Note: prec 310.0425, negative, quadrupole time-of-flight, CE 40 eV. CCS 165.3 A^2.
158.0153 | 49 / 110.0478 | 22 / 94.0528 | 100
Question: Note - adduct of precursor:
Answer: [M-H]-
Question: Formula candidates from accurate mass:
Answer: C7H13ClF3N3O5 (+0.6 ppm), C13H14ClN3O2S (+0.8 ppm), C10H12ClF2N3O4 (+4.3 ppm), C15H12ClF2NO2 (-8.6 ppm); 69 CHNOPSFCl formulas within 10 ppm
Question: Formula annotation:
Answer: C13H14ClN3O2S
Question: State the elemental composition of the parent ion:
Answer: C13H13ClN3O2S-
Question: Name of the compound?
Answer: 5-chloro-1-[(3,5-dimethyl-1H-pyrazol-4-yl)sulfonyl]-2,3-dihydro-1H-indole
Question: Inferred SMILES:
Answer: Cc1n[nH]c(C)c1S(=O)(=O)N1CCc2cc(Cl)ccc21
